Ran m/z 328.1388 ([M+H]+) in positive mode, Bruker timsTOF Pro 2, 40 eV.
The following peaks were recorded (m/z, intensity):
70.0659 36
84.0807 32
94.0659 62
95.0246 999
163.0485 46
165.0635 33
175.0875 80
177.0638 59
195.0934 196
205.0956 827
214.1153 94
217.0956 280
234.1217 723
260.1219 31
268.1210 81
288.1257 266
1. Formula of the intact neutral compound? C14H16F3N5O
2. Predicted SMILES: Cn1cc(C(F)(F)F)nc1C1CCCN(C(=O)c2cc[nH]n2)C1
